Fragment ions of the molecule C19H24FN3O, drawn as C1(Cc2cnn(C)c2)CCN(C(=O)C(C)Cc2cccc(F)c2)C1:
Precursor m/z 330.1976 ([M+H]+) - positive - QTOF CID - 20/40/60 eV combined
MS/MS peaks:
strong (>30%): 109.0457 [C7H6F+] 166.1348 330.1986 [C19H25FN3O+]
medium (5-30%): 95.0614 137.0770 [C9H10F+] 149.1083
weak (<5%): 83.0301 97.0768 [C5H9N2+] 126.0925 [C7H12NO+] 137.1082 147.0926 164.1192
Collision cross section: 171.1
